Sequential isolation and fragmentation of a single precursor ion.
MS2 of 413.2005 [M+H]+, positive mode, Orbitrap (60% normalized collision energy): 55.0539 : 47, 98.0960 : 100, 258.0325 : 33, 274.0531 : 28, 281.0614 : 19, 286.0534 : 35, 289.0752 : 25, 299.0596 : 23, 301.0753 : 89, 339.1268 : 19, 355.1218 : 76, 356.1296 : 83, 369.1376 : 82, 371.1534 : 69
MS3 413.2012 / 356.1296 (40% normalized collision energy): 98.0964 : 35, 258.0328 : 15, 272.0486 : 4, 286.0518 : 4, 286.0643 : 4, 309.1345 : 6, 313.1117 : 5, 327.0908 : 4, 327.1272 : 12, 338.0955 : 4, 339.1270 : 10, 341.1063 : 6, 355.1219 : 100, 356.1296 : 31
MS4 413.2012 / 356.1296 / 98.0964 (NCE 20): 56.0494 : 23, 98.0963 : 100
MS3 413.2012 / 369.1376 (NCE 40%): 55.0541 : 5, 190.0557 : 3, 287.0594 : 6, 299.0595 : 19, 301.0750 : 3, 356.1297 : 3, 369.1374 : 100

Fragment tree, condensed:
C22H29N4O2S+, minus C4H9 gives C18H20N4O2S+, minus C12H8N3O2S gives C6H12N+
C22H29N4O2S+, minus C3H8 gives C19H21N4O2S+
Q: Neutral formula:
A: C22H28N4O2S
Q: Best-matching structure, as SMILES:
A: CCCOc1ccc(-c2nc(SC)nc(N3CCC(C)CC3)c2C#N)cc1OC
